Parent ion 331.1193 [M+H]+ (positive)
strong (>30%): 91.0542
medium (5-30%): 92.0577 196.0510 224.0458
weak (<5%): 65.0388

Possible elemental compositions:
C19H14N4O2 (+1.1 ppm), C14H14F4N4O (+5.0 ppm), C13H19ClN4O4 (+7.7 ppm); 67 CHNOPSFCl formulas within 10 ppm
Proposed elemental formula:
C19H14N4O2
Are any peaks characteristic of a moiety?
91.0542 = benzyl/tropylium
How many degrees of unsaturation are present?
15
Putative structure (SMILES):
N#Cc1cnc(Oc2cccc(C(=O)NCc3ccccc3)c2)cn1
Instrument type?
Bruker timsTOF Pro 2
Which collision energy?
40 eV
CCS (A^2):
187.9
